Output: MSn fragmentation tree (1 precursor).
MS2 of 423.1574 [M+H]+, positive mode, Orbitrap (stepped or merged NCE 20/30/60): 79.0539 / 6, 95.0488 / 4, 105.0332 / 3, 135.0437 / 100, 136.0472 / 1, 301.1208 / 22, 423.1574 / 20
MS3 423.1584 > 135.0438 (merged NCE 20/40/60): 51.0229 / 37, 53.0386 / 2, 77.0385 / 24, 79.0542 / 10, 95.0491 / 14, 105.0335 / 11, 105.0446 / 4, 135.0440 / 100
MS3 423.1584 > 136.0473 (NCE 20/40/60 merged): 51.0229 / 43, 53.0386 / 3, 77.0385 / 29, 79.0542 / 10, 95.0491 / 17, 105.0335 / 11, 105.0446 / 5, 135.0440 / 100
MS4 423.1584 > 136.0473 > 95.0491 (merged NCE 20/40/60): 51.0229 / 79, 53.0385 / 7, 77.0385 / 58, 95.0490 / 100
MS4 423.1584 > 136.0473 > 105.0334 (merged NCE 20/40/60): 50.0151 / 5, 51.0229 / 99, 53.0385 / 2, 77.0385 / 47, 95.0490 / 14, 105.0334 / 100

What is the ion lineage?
C21H20FN6O3+ -(C13H13FN6O)-> C8H7O2+
{"formula": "C21H19FN6O3", "smiles": "OCCNc1nc(NCc2ccc3c(c2)OCO3)nc2c1cnn2-c1ccc(F)cc1"}
